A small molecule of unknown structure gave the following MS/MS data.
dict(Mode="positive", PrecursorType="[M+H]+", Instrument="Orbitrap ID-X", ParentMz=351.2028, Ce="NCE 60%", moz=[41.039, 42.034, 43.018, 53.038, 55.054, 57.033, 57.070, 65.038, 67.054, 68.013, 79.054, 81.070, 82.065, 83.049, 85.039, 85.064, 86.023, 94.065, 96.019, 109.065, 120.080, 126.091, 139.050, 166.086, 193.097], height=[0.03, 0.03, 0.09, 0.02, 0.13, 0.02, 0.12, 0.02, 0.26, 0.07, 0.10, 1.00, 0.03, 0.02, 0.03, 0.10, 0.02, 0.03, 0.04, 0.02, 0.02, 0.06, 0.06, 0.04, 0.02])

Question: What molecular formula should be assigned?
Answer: C17H26N4O4
Question: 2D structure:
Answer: CCOC(=O)C1CCC(NC(=O)c2cn(C3CCOCC3)nn2)CC1
